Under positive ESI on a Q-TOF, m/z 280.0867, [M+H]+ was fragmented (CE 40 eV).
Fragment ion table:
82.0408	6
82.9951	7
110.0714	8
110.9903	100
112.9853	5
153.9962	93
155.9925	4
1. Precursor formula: C11H14N5O2S+
2. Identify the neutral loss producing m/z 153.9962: C5H10N4
3. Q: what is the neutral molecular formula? C11H13N5O2S
4. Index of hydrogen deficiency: 8
5. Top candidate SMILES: CCn1ncnc1CNC(=O)c1ccc(C(N)=O)s1
